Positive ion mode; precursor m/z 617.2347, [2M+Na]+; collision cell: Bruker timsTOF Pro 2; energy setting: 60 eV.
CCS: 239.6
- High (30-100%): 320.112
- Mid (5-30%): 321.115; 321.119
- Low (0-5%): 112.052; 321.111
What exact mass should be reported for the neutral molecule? 297.1226
Give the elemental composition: C15H15N5O2
Major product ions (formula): 320.112 C15H15N5NaO2+, 112.052 C4H6N3O+
What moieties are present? amide; nitrile; benzene ring
Resolved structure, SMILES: Cn1cnn(CC(=O)N(c2ccc(C#N)cc2)C2CC2)c1=O
